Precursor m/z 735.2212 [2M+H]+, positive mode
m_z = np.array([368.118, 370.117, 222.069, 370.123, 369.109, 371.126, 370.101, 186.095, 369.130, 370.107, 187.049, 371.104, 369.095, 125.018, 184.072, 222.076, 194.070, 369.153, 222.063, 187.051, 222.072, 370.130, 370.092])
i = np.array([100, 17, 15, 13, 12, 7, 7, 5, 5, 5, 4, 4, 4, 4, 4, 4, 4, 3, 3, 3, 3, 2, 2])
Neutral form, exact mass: 367.1088
From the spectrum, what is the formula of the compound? C20H18ClN3O2
Degree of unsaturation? 13
Substructure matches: amide, benzene ring, pyrrolidine, aryl chloride
Q: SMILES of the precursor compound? O=C(Cn1ncc(=O)c2ccccc21)N1CCCC1c1cccc(Cl)c1
Instrument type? Bruker timsTOF Pro 2
Energy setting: 60 eV
Collision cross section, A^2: 268.1
